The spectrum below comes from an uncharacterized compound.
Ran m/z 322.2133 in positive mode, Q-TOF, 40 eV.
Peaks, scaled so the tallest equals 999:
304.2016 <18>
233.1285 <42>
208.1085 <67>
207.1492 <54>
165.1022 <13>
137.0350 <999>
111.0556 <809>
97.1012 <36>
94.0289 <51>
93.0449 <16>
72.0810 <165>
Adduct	[M+H]+
Formula	C17H27N3O3
Smiles	CC(C)(O)CNC(=O)Nc1ncccc1OCC1CCCCC1
Name	1-[3-(cyclohexylmethoxy)pyridin-2-yl]-3-(2-hydroxy-2-methylpropyl)urea
